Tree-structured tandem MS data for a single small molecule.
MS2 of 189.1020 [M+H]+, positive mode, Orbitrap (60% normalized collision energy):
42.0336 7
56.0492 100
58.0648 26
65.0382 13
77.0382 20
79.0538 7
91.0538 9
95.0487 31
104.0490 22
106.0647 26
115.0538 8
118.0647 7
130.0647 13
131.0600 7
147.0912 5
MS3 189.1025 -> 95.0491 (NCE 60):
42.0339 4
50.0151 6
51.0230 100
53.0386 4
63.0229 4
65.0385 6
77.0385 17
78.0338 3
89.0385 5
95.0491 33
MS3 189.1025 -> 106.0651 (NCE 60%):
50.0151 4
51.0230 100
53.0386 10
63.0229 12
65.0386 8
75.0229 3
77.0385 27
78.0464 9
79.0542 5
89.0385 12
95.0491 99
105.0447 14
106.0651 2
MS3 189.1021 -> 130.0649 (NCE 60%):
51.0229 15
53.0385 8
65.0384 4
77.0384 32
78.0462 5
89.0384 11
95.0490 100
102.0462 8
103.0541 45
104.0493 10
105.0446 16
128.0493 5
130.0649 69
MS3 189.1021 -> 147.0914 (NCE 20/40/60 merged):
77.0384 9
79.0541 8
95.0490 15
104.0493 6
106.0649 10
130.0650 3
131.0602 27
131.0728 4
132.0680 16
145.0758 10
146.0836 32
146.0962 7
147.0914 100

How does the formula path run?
C11H13N2O+ -(C2H5NO)-> C9H8N+
C11H13N2O+ -(C2H2O)-> C9H11N2+
1. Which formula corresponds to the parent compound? C11H12N2O
2. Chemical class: Pyrazoles
3. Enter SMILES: Cc1cc(=O)n(-c2ccccc2)n1C
4. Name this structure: antipyrine
